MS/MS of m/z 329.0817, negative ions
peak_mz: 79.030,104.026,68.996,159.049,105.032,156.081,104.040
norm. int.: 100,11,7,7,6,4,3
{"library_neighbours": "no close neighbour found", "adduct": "[M-H]-", "formula": "C16H15ClN4O2", "fragments": "156.081 C11H10N-; 104.026 C5H2N3-; 79.030 C4H3N2-", "smiles": "NC(=O)c1nccnc1C(=O)NCC1(c2ccccc2Cl)CC1", "instrument": "Bruker timsTOF Pro 2", "collision_energy": "60 eV", "ccs": "176.2"}
